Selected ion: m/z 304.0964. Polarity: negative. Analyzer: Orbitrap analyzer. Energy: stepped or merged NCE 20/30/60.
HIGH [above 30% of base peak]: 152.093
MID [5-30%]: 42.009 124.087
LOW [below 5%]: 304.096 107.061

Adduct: [M-H]-. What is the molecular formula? C14H16ClN5O. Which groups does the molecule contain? amide, benzene ring, piperidine, aryl chloride. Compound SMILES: O=C(Cc1cccc(Cl)c1)N1CCCC(c2nn[nH]n2)C1.
